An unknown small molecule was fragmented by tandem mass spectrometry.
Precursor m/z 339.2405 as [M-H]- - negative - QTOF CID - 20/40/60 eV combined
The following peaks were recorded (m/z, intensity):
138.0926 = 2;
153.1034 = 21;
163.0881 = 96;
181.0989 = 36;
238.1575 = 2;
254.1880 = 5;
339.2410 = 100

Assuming [M-H]-, subtracting the adduct gives 339.2405 + 1.0073 = 340.2478 Da for the neutral.
Candidates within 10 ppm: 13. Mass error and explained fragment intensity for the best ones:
C17H32N4O3 +1.0 ppm, 100%
C10H32N10OS -1.0 ppm, 26%
C15H29FN8 -6.3 ppm, 74%
C13H28N10O +8.9 ppm, 100%
Candidates C17H32N4O3 and C13H28N10O explain the spectrum equally; C17H32N4O3 is correct (+1.0 ppm, RDBE 4).
Formulas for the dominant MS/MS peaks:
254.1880 C13H24N3O2-, loss of C4H7NO
181.0989 C9H13N2O2-, loss of C8H18N2O
163.0881 C9H11N2O-, loss of C8H20N2O2
153.1034 C8H13N2O-, loss of C9H18N2O2
We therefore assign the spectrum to CCCNC(=O)NC(=O)CNC1(C(=O)N(CC)CC)CCCCC1, a compound of formula C17H32N4O3.
